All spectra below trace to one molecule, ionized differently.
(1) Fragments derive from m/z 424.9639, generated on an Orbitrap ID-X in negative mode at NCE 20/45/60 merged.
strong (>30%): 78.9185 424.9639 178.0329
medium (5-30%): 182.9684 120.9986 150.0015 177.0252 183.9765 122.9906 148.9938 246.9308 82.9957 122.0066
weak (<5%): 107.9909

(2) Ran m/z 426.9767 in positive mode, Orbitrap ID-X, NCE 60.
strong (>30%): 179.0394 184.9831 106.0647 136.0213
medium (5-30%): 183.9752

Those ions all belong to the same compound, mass 425.9712 from 424.9639 as [M-H]-, 425.9694 from 426.9767 as [M+H]+.
Molecular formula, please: C16H15BrN2O3S2
Annotated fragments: from the [M-H]- precursor, 182.9684 C6H3N2OS2-, 178.0329 C9H8NOS-, 150.0015 C7H4NOS-, 120.9986 C6H3NS-, 78.9185 Br-
Structure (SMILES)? c1cc(NS(=O)(=O)c2cc(-c3cc(CC)no3)cs2)c(Br)cc1C
